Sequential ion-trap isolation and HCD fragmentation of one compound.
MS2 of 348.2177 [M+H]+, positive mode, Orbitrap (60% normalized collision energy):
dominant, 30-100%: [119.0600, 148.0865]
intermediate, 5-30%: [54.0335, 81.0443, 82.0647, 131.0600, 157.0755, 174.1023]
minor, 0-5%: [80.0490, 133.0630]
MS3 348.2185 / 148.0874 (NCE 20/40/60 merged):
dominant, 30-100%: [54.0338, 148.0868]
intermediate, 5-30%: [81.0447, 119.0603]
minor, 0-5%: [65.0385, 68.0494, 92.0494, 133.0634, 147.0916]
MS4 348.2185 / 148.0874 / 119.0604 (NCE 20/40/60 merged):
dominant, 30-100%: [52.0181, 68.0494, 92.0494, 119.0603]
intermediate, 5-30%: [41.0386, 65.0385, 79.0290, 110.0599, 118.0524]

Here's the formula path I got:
C21H26N5+, minus C13H16N2 gives C8H10N3+, minus CH3N gives C7H7N2+
FORMULA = C21H25N5
SMILES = CC(C)(C)c1nc2ccccc2n1C1CN(c2ccnc(C3CC3)n2)C1
